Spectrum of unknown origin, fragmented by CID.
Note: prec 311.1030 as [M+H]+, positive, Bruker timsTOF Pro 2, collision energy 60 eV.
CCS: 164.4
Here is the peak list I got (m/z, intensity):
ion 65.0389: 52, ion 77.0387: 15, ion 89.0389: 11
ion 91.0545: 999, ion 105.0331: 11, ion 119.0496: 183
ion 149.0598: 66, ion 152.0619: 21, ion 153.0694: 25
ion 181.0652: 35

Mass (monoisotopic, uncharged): 310.0954
Diagnostic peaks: 91.0545 = benzyl/tropylium
Chemical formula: C17H14N2O4
What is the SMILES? c1ccc(OCc2ccccc2C(=O)OC)c(-c2nnco2)c1
